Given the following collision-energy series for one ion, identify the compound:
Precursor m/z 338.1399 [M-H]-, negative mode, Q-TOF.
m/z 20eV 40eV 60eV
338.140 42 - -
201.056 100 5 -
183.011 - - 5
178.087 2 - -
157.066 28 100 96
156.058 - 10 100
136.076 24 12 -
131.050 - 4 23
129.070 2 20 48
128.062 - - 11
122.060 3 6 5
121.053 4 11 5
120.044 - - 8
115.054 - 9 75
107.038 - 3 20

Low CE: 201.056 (C12H9O3-) most intense. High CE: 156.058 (C11H8O-) most intense.
FRAGMENTS	201.056 C12H9O3-, 157.066 C11H9O-, 156.058 C11H8O-, 136.076 C8H10NO-, 131.050 C9H7O-, 129.070 C10H9-, 128.062 C10H8-, 115.054 C9H7-
FORMULA	C20H21NO4
SMILES	COc1ccccc1N(C)C(=O)CC1(C(=O)O)Cc2ccccc2C1
NAME	2-{[(2-methoxyphenyl)(methyl)carbamoyl]methyl}-2,3-dihydro-1H-indene-2-carboxylic acid
